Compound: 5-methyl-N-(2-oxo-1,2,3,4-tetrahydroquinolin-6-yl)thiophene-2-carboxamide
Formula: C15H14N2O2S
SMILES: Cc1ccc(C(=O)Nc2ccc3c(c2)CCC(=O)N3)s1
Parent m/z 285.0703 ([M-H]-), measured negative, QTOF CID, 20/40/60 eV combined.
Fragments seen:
97.0122 31 C5H5S-
157.0414 3 C9H5N2O-
159.0570 4 C9H7N2O-
169.0414 3 C10H5N2O-
185.0359 5
187.0515 100 C10H7N2O2-
285.0706 40 C15H13N2O2S-
CCS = 171.9
